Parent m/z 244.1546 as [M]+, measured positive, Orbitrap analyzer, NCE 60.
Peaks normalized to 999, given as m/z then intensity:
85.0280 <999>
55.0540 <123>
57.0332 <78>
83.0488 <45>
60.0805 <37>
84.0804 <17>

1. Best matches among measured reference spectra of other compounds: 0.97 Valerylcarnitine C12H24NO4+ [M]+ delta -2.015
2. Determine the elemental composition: C12H22NO4+
3. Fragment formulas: 85.0280 C4H5O2+; 83.0488 C5H7O+; 60.0805 C3H10N+; 57.0332 C3H5O+; 55.0540 C4H7+
4. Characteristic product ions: 85.0280 = acylcarnitine marker, 60.0805 = protonated trimethylamine
5. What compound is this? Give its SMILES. CC=C(C)C(=O)OC(CC(=O)O)C[N+](C)(C)C
6. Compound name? Tigloyl-L-carnitine (chloride)
